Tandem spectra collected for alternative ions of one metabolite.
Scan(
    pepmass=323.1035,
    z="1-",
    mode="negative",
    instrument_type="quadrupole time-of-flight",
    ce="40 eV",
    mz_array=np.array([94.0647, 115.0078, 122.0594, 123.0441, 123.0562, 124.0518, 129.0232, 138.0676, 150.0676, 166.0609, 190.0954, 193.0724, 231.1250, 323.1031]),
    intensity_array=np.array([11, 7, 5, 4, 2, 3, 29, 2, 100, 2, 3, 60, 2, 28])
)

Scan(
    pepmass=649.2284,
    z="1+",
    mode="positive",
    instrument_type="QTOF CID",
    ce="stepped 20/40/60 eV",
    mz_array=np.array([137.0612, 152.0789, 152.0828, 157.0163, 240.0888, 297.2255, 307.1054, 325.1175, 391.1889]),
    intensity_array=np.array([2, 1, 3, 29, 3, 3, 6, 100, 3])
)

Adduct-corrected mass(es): 324.1108 from 323.1035 as [M-H]-; 324.1106 from 649.2284 as [2M+H]+.
Question: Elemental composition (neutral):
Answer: C13H17ClN6O2
Question: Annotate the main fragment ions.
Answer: from the [M-H]- precursor, 193.0724 C8H9N4O2-; 150.0676 C7H8N3O-; 129.0232 C5H6ClN2-; 115.0078 C4H4ClN2-; 94.0647 C6H8N-
Question: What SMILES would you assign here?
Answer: Cc1c(Cl)c(C(=O)N2CCCCC2c2nc(=O)[nH][nH]2)nn1C
Question: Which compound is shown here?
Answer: 5-[1-(4-chloro-1,5-dimethyl-1H-pyrazole-3-carbonyl)piperidin-2-yl]-2,3-dihydro-1H-1,2,4-triazol-3-one
